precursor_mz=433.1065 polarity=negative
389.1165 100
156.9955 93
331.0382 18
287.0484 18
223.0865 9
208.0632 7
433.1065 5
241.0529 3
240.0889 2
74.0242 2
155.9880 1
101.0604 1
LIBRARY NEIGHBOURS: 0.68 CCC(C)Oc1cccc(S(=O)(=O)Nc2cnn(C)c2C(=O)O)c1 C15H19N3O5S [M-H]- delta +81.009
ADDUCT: [M-H]-
FORMULA: C20H22N2O7S
FRAGMENTS: 389.1165 C19H21N2O5S-, 331.0382 C15H11N2O5S-, 156.9955 C6H5O3S-
NEUTRAL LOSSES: CO2 (carbon dioxide) to 389.1165
SMILES: CC(C)(C)C(=O)Oc1ccc(S(=O)(=O)Nc2ccccc2C(=O)NCC(=O)O)cc1
NAME: Sivelestat
INSTRUMENT: Orbitrap ID-X
COLLISION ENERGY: NCE 30%
